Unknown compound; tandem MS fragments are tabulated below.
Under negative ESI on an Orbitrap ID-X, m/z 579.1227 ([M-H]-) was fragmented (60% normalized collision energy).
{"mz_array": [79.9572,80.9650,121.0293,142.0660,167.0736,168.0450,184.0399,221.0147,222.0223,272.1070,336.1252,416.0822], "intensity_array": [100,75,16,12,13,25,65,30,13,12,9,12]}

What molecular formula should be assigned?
C32H24N2O7S
Functional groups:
ester; amide; methoxy; sulfonic acid; benzene ring
Enter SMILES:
COC(=O)c1ccc(C(=O)Nc2ccc(-c3ccc(C(=O)Nc4cccc5cccc(S(=O)(=O)O)c45)cc3)cc2)cc1
Q: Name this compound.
DRI-C21045
